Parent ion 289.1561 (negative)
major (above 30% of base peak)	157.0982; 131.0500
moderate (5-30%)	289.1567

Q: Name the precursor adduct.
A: [M-H]-
Q: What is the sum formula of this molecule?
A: C16H22N2O3
Q: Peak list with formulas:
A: 157.0982 C7H13N2O2-; 131.0500 C9H7O-
Q: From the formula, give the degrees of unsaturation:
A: 7
Q: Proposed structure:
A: Cc1ccccc1CC(=O)N1CCN(CCC(=O)O)CC1
Q: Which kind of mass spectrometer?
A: Bruker timsTOF Pro 2
Q: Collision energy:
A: 20/40/60 eV combined
Q: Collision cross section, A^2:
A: 178.3
